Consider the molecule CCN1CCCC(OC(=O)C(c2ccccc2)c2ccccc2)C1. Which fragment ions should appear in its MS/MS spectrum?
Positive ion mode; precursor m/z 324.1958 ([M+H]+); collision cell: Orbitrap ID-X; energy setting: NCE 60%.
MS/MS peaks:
major (>30%)	167.0859 [C13H11+], 112.1120 [C7H14N+], 84.0806 [C5H10N+]
moderate (5-30%)	165.0702 [C13H9+], 152.0621, 56.0494 [C3H6N+], 166.0782 [C13H10+], 58.0650 [C3H8N+]
